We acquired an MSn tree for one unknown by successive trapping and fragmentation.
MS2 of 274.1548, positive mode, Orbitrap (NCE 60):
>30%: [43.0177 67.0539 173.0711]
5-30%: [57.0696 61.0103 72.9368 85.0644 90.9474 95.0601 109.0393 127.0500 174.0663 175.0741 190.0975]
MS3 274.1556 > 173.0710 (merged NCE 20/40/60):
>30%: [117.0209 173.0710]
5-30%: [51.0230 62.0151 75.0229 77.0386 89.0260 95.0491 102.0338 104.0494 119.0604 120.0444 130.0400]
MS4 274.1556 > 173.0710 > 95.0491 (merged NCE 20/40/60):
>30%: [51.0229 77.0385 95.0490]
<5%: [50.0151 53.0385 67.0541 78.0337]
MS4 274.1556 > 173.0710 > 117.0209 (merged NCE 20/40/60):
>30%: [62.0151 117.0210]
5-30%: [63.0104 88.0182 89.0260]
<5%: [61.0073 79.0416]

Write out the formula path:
C15H20N3O2+ -(C5H11NO)-> C10H9N2O+
adduct	[M+H]+
formula	C15H19N3O2
smiles	COc1ccc2nc(NCC3CCCO3)c(C)nc2c1
